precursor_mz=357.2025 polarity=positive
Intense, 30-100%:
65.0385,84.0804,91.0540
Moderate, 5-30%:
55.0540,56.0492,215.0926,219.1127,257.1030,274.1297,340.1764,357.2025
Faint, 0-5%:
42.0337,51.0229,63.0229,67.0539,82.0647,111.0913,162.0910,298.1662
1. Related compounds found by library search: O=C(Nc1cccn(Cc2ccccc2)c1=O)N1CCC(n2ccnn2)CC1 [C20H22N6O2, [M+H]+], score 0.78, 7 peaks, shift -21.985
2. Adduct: [M+H]+
3. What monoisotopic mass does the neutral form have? 356.1961
4. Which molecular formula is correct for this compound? C18H24N6O2
5. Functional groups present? amide; secondary amine; benzene ring; piperidine
6. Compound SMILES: c1ccccc1CN(CCC(N)=O)C(=O)c1cn(C2CCNCC2)nn1
7. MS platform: Orbitrap ID-X, MSn scans merged into one pseudo-MS2
8. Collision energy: stepped or merged NCE 20/30/40/60
